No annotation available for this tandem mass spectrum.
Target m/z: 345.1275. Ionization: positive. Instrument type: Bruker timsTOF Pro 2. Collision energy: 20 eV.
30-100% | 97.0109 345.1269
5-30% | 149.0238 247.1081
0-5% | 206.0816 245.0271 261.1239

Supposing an [M+H]+ ion, M works out to 345.1275 - 1.0073 = 344.1202 Da.
Candidates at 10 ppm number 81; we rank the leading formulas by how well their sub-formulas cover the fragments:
C11H20N8OS2 +0.2 ppm, 100%
C18H18ClFN4 -0.5 ppm, 100%
C18H20N2O3S +2.2 ppm, 100%
C16H22F2N2S2 +2.8 ppm, 100%
Peak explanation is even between C18H20N2O3S and C11H20N8OS2. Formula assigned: C18H20N2O3S (+2.2 ppm, RDBE 10).
Explained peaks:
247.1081 C13H15N2O3+, loss of C5H6S
206.0816 C11H12NO3+, loss of C7H9NS
149.0238 C8H5O3+, loss of C10H16N2S
97.0109 C5H5S+, loss of C13H16N2O3
Q: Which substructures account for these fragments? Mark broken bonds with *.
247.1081 *N1CCCN(C(=O)c2ccc3c(c2)OCO3)CC1
149.0238 *C(=O)c1ccc2c(c1)OCO2
97.0109 *Cc1cccs1
Conclusion: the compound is c1(CN2CCCN(C(=O)c3ccc4c(c3)OCO4)CC2)cccs1, formula C18H20N2O3S.
